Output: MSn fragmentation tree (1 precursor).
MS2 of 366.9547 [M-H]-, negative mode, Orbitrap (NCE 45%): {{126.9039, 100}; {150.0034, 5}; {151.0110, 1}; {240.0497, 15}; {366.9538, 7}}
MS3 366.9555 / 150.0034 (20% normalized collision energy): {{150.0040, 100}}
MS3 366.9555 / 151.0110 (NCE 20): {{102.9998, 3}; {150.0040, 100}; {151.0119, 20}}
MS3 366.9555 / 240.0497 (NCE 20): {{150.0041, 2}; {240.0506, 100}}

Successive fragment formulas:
C11H7F3IN2O-, minus I gives C11H7F3N2O-
FORMULA	C11H8F3IN2O
SMILES	Cc1cc(I)ccc1-n1[nH]c(C(F)(F)F)cc1=O
